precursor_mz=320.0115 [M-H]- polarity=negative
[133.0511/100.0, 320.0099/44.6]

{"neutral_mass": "321.0184", "formula": "C13H9Cl2N5O", "smiles": "Cc1nnc2ccc(C(=O)Nc3cccc(Cl)c3Cl)nn12", "instrument": "Orbitrap ID-X", "collision_energy": "NCE 20"}
